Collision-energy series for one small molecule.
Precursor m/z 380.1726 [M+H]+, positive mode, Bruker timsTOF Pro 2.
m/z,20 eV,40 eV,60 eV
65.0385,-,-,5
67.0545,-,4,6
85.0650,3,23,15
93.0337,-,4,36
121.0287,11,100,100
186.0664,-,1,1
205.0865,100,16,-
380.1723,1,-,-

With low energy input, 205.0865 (C12H13O3+) is the prominent product ion; with high energy input, 121.0287 (C7H5O2+) is.
Fragmentation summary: 205.0865 C12H13O3+; 121.0287 C7H5O2+; 93.0337 C6H5O+; 85.0650 C5H9O+
Chemical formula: C20H21N5O3
Deduced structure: O=C(Nc1ccnn1-c1ccc(C)nn1)c1ccc(OCC2CCCO2)cc1
